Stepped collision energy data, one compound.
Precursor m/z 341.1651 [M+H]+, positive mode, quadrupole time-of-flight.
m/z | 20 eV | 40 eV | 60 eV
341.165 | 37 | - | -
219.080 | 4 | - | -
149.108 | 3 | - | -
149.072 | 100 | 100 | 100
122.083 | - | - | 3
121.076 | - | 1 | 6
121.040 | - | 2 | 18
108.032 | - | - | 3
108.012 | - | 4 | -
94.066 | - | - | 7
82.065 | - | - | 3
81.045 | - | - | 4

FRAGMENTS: 149.072 C8H9N2O+, 121.040 C6H5N2O+
FORMULA: C15H24N4O3S
SMILES: CS(=O)(=O)NCC1CCN(C(=O)c2cnn3c2CCCC3)CC1
NAME: N-[(1-{4H,5H,6H,7H-pyrazolo[1,5-a]pyridine-3-carbonyl}piperidin-4-yl)methyl]methanesulfonamide
